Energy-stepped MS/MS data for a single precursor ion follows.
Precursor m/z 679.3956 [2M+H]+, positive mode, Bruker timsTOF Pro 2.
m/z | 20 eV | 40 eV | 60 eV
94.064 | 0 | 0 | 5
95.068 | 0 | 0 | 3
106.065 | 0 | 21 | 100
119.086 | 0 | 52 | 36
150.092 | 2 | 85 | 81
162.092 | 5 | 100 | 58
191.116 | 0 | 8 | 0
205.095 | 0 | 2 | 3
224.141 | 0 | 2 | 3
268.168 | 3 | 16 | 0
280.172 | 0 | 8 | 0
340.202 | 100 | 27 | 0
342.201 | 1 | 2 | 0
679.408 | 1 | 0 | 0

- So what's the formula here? C20H25N3O2
- In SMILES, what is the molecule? N(Cc1ccc(CC)cc1)C(=O)NCc1ccc(C(=O)NCC)cc1
